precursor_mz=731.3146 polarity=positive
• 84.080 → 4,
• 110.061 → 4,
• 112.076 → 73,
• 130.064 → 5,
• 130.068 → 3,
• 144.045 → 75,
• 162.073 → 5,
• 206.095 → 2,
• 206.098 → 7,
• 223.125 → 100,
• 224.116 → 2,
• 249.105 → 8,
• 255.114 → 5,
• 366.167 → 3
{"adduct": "[2M+H]+", "formula": "C21H20FN3O2", "smiles": "O=C(Nc1ccc(F)cc1)C1CCN(C(=O)c2cc3ccccc3[nH]2)CC1", "instrument": "Bruker timsTOF Pro 2", "collision_energy": "60 eV", "ccs": "265.0"}
